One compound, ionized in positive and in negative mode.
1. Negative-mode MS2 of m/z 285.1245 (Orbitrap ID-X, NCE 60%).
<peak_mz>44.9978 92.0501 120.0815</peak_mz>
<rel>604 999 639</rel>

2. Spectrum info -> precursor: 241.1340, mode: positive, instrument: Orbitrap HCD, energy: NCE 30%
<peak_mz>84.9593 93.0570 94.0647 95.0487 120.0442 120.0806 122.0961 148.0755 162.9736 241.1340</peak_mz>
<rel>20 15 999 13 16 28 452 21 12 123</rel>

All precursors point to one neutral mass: 240.1263 from 285.1245 as [M+HCOO]-, 240.1267 from 241.1340 as [M+H]+.
- Which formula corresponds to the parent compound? C15H16N2O
- Annotate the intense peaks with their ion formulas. from the [M+HCOO]- precursor, 120.0815 C8H10N-, 92.0501 C6H6N-
- Compound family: Benzene and substituted derivatives / N-phenylureas
- Assigned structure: CCc1ccc(NC(=O)Nc2ccccc2)cc1
- Name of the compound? INH14
